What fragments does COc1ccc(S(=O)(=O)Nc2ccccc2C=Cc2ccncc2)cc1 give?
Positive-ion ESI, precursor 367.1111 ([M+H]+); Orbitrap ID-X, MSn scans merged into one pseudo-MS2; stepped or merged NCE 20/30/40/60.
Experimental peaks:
strong (>30%): 195.092 [C13H11N2+] 196.100
medium (5-30%): 167.073 194.084 79.042 [C5H5N+] 168.081 367.111 [C20H19N2O3S+] 139.054 166.065 117.057 [C8H7N+]
weak (<5%): 178.065 [C13H8N+] 193.076 [C13H9N2+] 115.054 93.057 [C6H7N+] 141.070 54.034
